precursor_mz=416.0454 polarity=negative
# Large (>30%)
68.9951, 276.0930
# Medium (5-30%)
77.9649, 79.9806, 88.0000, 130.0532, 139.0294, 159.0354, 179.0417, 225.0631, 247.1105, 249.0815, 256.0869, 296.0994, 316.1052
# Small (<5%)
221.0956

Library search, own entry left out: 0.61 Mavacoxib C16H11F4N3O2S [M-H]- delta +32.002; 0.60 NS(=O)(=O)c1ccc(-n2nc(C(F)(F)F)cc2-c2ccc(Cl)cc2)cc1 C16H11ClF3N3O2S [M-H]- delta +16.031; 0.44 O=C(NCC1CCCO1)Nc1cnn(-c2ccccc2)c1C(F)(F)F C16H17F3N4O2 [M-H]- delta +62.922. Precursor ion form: [M+Cl]-. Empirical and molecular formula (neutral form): C17H14F3N3O2S. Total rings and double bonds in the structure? 11. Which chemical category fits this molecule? Organoheterocyclic compounds > Azoles > Pyrazoles. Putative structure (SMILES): Cc1ccc(-c2cc(C(F)(F)F)nn2-c2ccc(S(N)(=O)=O)cc2)cc1. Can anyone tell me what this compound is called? celecoxib. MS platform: Orbitrap ID-X. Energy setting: 60% (normalized).
